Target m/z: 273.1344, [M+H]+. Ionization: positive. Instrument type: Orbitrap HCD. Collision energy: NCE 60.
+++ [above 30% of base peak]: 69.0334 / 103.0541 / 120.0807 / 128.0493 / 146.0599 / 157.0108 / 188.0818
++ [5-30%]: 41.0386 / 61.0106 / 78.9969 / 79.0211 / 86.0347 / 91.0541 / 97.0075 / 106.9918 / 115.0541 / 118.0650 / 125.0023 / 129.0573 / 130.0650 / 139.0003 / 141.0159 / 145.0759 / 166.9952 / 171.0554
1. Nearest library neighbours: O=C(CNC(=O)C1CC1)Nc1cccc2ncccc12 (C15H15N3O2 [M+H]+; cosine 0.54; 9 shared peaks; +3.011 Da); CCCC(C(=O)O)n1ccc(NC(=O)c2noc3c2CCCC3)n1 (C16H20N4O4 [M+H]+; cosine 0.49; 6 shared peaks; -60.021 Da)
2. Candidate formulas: C14H16N4O2 (-0.7 ppm), C6H18ClFN8O (-1.8 ppm), C9H16F4N4O (+4.0 ppm), C9H19F3N4S (-4.1 ppm), C13H20O6 (+4.2 ppm); 12 CHNOPSFCl formulas within 5 ppm
3. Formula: C14H16N4O2
4. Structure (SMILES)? C1CC1C(=O)NC(Cc1ccccc1)c1n[nH]c(=O)[nH]1
